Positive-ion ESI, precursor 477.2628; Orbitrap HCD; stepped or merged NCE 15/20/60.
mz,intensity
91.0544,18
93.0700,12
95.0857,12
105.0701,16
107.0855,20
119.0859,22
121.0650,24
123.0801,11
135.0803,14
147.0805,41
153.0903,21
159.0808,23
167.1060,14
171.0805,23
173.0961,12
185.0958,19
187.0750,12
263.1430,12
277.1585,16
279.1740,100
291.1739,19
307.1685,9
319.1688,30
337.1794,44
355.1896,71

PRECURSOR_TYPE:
[M+H]+
Formula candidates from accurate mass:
C24H29FN10 (-1.1 ppm), C15H40N8O5S2 (-1.6 ppm), C31H40S2 (-3.4 ppm), C21H30F2N10O (-3.5 ppm), C27H37FO6 (-4.0 ppm); 85 CHNOPSFCl formulas within 5 ppm
Top-ranked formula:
C27H37FO6
The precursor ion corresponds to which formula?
C27H38FO6+
For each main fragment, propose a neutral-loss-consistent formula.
355.1896 C22H27O4+, 337.1794 C22H25O3+, 147.0805 C10H11O+
Exam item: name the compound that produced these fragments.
Betamethasone valerate
Any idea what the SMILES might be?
CCCCC(=O)OC1(C(=O)CO)C(C)CC2C3CCC4=CC(=O)C=CC4(C)C3(F)C(O)CC21C
